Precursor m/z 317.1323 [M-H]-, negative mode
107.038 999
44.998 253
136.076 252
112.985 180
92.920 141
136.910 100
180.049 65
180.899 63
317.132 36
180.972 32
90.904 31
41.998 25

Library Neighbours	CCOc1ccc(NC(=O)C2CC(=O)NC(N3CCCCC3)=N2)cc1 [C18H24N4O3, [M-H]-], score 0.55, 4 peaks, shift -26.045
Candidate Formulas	C12H23ClN6S (+0.7 ppm), C17H22N2O2S (-2.0 ppm), C13H25ClF2O4 (-4.3 ppm); 24 CHNOPSFCl formulas within 5 ppm
Formula	C17H22N2O2S
Precursor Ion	C17H21N2O2S-
Fragments	180.049 C9H10NOS-; 136.076 C8H10NO-; 107.038 C6H5NO-
Smiles	CCOc1ccc(NC(=O)NCC(C)(C)c2ccsc2)cc1
Instrument	Orbitrap ID-X, MSn scans merged into one pseudo-MS2
Collision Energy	merged NCE 15/20/40/60
